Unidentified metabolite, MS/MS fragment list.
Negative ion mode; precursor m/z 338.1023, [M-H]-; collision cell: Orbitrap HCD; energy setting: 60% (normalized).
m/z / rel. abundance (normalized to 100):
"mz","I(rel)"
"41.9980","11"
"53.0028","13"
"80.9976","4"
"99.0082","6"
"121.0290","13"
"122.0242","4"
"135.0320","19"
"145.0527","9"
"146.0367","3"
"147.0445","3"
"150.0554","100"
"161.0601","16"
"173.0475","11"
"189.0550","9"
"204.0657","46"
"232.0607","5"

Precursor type [M-H]-; M(neutral) = 338.1023 + 1.0073 = 339.1096 Da.
Elemental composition C19H17NO5 (-3.2 ppm, RDBE 12), picked from 35 formulas within 5 ppm.
MS2 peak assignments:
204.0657 C11H10NO3-, loss of C8H6O2
161.0601 C10H9O2-, loss of C9H7NO3
150.0554 C8H8NO2-, loss of C11H8O3
135.0320 C7H5NO2-, loss of C12H11O3
121.0290 C7H5O2-, loss of C12H11NO3
53.0028 C3HO-, loss of C16H15NO4
41.9980 CNO-, loss of C18H16O4; cyanate
Solution: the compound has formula C19H17NO5 and SMILES COC(=O)c1ccc(NC(=O)C2CC(=O)OC2c2ccccc2)cc1.
